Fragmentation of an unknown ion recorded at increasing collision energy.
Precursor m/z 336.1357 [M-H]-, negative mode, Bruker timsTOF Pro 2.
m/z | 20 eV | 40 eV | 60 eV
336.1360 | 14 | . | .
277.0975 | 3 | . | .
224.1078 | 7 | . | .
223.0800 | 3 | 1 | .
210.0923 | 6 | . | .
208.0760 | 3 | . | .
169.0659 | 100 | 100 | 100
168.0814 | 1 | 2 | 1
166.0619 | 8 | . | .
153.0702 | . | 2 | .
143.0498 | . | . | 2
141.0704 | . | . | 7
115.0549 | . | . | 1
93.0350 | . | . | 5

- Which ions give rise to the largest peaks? 169.0659 C12H9O-
- MolecularFormula: C19H19N3O3
- In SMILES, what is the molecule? Cc1noc(CNC(=O)C(C)Oc2ccc(-c3ccccc3)cc2)n1
- So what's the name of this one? (2S)-2-{[1,1'-biphenyl]-4-yloxy}-N-[(3-methyl-1,2,4-oxadiazol-5-yl)methyl]propanamide
